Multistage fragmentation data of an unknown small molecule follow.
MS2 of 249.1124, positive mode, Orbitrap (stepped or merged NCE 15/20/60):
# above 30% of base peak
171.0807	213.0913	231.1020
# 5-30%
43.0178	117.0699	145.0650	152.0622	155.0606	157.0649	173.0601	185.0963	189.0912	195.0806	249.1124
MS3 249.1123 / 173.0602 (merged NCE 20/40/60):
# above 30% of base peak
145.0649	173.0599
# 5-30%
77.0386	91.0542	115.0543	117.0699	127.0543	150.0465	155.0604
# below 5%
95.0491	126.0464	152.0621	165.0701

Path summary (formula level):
C14H17O4+, minus C3H8O2 gives C11H9O2+
Q: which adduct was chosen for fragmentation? [M+H]+. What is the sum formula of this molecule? C14H16O4. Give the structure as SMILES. CC(=O)CCCC1Cc2cccc(O)c2C(=O)O1. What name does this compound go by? 3-(4-Oxopentyl)-8-hydroxy-3,4-dihydro-1H-2-benzopyran-1-one.
